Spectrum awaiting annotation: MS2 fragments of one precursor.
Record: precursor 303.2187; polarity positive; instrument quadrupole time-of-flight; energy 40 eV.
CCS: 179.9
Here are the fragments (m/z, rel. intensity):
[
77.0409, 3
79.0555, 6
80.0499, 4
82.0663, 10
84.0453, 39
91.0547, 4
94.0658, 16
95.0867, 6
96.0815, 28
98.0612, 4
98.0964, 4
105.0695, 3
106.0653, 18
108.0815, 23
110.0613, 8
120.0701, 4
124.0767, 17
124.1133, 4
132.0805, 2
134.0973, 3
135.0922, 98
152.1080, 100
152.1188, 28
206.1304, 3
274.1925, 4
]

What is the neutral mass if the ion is [M+H]+? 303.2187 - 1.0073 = 302.2114 Da.
The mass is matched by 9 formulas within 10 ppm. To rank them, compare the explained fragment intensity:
C17H26N4O +2.5 ppm, 99%
C10H23FN10 +7.6 ppm, 87%
C14H27FN4O2 -1.3 ppm, 70%
C10H23FN10 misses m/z 84.0453; C17H26N4O gets it as C4H6NO+.
Best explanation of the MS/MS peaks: C17H26N4O (+2.5 ppm, RDBE 7).
Product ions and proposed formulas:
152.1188 C8H14N3+, loss of C9H13NO
152.1080 C9H14NO+, loss of C8H13N3
135.0922 C8H11N2+, loss of C9H16N2O
96.0815 C6H10N+, loss of C11H17N3O
84.0453 C4H6NO+, loss of C13H21N3
Hence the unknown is CN(C)c1cccc(CNC(=O)C2CC2C2CCNCC2)n1, corresponding to C17H26N4O.
